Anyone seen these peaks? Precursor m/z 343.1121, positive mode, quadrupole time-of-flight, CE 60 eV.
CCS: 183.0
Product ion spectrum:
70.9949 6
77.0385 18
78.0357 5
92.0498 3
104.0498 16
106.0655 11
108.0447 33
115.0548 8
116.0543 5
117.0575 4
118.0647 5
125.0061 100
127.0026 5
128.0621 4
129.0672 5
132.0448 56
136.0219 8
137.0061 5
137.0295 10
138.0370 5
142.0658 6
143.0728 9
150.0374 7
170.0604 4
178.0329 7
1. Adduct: [M+H]+
2. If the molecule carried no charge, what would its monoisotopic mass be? 342.1038
3. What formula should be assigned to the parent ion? C18H19N2O3S+
4. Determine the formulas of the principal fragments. 137.0295 C7H7NS+, 132.0448 C8H6NO+, 106.0655 C7H8N+, 104.0498 C7H6N+, 77.0385 C6H5+
5. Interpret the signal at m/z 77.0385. C6H5+
6. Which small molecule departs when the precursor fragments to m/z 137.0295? C11H12NO3
7. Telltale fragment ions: 77.0385 = phenyl
8. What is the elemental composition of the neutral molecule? C18H18N2O3S
9. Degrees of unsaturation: 11
10. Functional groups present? amide, methoxy, benzene ring, furan, thiazole
11. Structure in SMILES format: COCc1ccccc1NC(=O)c1sc(-c2ccc(C)o2)nc1C
12. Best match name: N-[2-(methoxymethyl)phenyl]-4-methyl-2-(5-methylfuran-2-yl)-1,3-thiazole-5-carboxamide
